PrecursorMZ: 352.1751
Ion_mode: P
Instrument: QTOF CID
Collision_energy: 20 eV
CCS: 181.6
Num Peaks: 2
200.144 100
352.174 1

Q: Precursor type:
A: [M+H]+
Q: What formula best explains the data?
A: C17H20F3N5
Q: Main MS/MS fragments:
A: 200.144 C14H18N+
Q: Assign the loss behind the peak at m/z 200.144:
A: C3H3F3N4
Q: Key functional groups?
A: tertiary amine, benzene ring, pyrrolidine, trifluoromethyl
Q: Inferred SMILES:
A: FC(F)(F)Cn1nnnc1CN1CC(c2ccccc2)C2CCCC21
